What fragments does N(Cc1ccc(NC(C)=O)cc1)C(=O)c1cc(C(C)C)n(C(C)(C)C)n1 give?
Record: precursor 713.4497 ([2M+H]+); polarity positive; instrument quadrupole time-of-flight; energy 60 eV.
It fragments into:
{"moz": [106.0655, 107.0496, 137.0712, 148.0765, 154.0978, 166.0976],
 "relInt": [60, 3, 8, 100, 8, 5]}
CCS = 266.5
